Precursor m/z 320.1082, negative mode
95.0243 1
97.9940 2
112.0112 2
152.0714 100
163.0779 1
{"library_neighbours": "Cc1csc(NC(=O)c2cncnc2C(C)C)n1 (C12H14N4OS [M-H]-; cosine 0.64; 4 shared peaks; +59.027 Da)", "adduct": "[M-H]-", "formula": "C15H19N3O3S", "precursor_ion": "C15H18N3O3S-", "smiles": "C(C)(C(=O)Nc1ncc(C)s1)N1C(=O)C2CCCCC2C1=O", "name": "(2S)-2-(1,3-dioxo-octahydro-1H-isoindol-2-yl)-N-(5-methyl-1,3-thiazol-2-yl)propanamide", "instrument": "Bruker timsTOF Pro 2", "collision_energy": "60 eV", "ccs": "174.0"}
